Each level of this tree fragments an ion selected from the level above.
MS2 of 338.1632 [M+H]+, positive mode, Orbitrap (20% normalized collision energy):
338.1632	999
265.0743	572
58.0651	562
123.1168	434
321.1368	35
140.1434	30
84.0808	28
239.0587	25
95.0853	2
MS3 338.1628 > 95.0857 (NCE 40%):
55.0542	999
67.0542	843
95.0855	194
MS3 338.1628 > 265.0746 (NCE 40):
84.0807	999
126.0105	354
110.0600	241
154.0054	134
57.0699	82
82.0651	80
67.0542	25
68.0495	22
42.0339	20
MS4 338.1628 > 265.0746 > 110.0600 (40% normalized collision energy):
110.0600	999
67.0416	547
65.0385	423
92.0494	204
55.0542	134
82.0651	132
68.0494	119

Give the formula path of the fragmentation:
C17H25ClN3O2+ -(C10H14ClN3O2)-> C7H11+
C17H25ClN3O2+ -(C4H11N)-> C13H14ClN2O2+ -(C7H6ClNO)-> C6H8NO+
1. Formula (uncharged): C17H24ClN3O2
2. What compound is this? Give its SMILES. C1(NC(=O)C(=O)Nc2ccc(Cl)cc2)CC(C)(C)NC(C)(C)C1
